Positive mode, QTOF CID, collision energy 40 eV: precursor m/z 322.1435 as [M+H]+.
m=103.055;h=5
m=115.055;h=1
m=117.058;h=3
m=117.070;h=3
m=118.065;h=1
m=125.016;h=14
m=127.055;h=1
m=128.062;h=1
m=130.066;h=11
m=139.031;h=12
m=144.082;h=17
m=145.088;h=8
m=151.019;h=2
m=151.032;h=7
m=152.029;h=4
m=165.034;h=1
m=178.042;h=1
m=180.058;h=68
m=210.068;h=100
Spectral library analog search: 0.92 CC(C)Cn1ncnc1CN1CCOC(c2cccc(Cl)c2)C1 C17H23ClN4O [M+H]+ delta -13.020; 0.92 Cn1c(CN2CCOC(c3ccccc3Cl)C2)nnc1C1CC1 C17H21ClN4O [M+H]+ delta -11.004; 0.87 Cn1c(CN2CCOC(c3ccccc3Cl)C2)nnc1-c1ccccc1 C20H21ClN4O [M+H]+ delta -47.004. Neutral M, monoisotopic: 321.1356. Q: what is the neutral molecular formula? C15H20ClN5O. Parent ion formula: C15H21ClN5O+. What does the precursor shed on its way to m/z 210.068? C4H8N4. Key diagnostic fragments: 125.016 = chlorobenzyl. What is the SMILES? n1nnn(CCC)c1CN1CCOC(c2ccccc2Cl)C1.
